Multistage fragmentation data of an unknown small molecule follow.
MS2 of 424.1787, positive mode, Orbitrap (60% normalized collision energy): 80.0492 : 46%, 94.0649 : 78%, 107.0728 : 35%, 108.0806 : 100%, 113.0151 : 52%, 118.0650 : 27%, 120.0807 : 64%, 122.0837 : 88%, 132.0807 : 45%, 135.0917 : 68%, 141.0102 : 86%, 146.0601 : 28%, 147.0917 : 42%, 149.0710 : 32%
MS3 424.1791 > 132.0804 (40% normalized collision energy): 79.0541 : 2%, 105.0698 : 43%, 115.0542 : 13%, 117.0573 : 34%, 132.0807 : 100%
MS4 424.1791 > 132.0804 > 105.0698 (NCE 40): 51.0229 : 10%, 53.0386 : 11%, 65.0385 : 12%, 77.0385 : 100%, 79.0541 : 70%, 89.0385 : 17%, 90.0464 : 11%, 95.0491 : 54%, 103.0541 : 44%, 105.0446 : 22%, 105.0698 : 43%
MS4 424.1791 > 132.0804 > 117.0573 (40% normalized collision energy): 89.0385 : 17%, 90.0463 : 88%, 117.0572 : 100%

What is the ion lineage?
C24H27ClN3O2+ -(C15H17ClN2O2)-> C9H10N+ -(CHN)-> C8H9+
C24H27ClN3O2+ -(C15H17ClN2O2)-> C9H10N+ -(CH3)-> C8H7N+
1. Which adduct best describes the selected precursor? [M+H]+
2. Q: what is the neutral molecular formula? C24H26ClN3O2
3. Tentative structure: Cn1cccc1C(CNC(=O)COc1ccc(Cl)cc1)N1CCc2ccccc2C1
